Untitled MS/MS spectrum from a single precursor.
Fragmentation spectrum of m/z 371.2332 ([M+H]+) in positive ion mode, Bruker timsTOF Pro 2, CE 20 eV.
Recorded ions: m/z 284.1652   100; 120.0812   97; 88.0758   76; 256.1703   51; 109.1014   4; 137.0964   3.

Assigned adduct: [M+H]+. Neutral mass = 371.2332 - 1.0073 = 370.2259 Da.
Candidates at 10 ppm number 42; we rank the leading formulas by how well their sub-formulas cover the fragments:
C22H30N2O3 +0.8 ppm, 100%
C16H31N6O2P +3.5 ppm, 100%
C15H27FN8O2 +4.9 ppm, 100%
Fragment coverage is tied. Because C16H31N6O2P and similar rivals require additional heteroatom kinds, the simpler C22H30N2O3 is chosen (+0.8 ppm; RDBE 9).
Can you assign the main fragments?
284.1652 C18H22NO2+, loss of morpholine (C4H9NO)
256.1703 C17H22NO+, loss of C5H9NO2
137.0964 C9H13O+, loss of C13H18N2O2
120.0812 C8H10N+, loss of C14H21NO3; phenylalanine immonium
109.1014 C8H13+, loss of C14H18N2O3
88.0758 C4H10NO+, loss of C18H21NO2
The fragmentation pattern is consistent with O=C(NC(Cc1ccccc1)C(=O)N1CCOCC1)C1CCC2CC2CC1, formula C22H30N2O3.
